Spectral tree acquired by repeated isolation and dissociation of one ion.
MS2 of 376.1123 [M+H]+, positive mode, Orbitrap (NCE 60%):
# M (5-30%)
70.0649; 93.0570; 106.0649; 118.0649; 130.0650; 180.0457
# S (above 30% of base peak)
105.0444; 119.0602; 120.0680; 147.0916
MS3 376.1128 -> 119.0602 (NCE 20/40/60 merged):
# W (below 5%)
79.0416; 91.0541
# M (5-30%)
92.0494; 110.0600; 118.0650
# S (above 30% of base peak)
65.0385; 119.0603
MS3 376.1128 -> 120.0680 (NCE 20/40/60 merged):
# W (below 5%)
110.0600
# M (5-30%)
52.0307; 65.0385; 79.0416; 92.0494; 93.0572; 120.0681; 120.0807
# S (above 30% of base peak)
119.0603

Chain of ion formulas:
C18H19FN3O3S+ -(C11H12FNO3S)-> C7H7N2+
C18H19FN3O3S+ -(C11H11FNO3S)-> C7H8N2+
- Chemical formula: C18H18FN3O3S
- Enter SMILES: O=C1CCc2cc(S(=O)(=O)N3CCCC3c3cccnc3)c(F)cc2N1
- Which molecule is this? 7-fluoro-6-{[2-(pyridin-3-yl)pyrrolidin-1-yl]sulfonyl}-1,2,3,4-tetrahydroquinolin-2-one
